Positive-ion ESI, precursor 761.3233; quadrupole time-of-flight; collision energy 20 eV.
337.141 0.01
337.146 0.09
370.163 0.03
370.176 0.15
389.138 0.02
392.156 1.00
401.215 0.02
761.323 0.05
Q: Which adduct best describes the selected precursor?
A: [2M+Na]+
Q: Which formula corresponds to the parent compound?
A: C18H22F3N3O2
